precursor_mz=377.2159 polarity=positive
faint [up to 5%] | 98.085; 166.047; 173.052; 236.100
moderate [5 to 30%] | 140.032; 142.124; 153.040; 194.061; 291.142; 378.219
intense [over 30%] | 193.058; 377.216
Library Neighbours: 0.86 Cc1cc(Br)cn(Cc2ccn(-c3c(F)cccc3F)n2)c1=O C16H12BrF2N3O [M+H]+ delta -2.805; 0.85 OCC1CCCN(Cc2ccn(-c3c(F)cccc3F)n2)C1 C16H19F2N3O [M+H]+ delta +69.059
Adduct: [M+H]+
Candidate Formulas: C20H26F2N4O (+3.1 ppm), C14H31F3N4O2S (-8.9 ppm), C16H29FN4O5 (-9.5 ppm); 47 CHNOPSFCl formulas within 10 ppm
Formula: C20H26F2N4O
Precursor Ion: C20H27F2N4O+
Fragments: 291.142 C15H17F2N4+; 193.058 C10H7F2N2+; 142.124 C8H16NO+; 98.085 C5H10N2+
Name: 1-(4-{[1-(2,6-difluorophenyl)-1H-pyrazol-3-yl]methyl}-1,4-diazepan-1-yl)-2,2-dimethylpropan-1-one
Smiles: CC(C)(C)C(=O)N1CCCN(Cc2ccn(-c3c(F)cccc3F)n2)CC1
Instrument: Bruker timsTOF Pro 2
Collision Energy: stepped 20/40/60 eV
Ccs: 184.4
